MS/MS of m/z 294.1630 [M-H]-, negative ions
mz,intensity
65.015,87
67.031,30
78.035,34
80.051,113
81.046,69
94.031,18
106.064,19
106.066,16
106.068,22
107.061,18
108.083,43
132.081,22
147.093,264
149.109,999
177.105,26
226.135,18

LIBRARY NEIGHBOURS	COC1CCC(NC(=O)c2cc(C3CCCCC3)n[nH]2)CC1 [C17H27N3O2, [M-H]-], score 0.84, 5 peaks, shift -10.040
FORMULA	C15H22FN3O2
SMILES	O=C(c1cc(C2CCCCC2)n[nH]1)N1CC(F)CC1CO
INSTRUMENT	Bruker timsTOF Pro 2
COLLISION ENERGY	60 eV
CCS	177.0
